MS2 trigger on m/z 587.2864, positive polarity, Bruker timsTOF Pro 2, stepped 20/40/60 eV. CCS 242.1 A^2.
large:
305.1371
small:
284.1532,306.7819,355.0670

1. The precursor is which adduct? [2M+Na]+
2. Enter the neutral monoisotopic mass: 282.1481
3. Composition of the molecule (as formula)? C16H18N4O
4. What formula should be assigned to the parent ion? C32H36N8NaO2+
5. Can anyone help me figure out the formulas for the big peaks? 305.1371 C16H18N4NaO+
6. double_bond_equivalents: 10
